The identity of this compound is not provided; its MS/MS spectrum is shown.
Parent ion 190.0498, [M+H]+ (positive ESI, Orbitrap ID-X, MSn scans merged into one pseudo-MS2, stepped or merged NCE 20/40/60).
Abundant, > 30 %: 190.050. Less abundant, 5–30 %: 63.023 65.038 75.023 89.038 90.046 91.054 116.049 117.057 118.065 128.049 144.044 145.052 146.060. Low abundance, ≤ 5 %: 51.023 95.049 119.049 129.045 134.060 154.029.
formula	C10H7NO3
class	Quinolines and derivatives / Quinoline carboxylic acids
smiles	O=C(O)c1ccc(O)c2ncccc12
